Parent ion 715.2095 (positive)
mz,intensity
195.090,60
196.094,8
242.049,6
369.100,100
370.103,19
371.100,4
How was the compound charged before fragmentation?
[2M+Na]+
Which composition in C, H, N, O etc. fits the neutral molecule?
C16H18N4O3S
Elemental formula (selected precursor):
C32H36N8NaO6S2+
Determine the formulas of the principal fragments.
195.090 C11H12N2Na+
Canonical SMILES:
CCc1nc(CS(=O)(=O)c2nccn2-c2cccc(C)c2C)no1
What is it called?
3-({[1-(2,3-dimethylphenyl)-1H-imidazol-2-yl]sulfonyl}methyl)-5-ethyl-1,2,4-oxadiazole
Instrument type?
Bruker timsTOF Pro 2
Energy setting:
60 eV
Collision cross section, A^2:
257.5
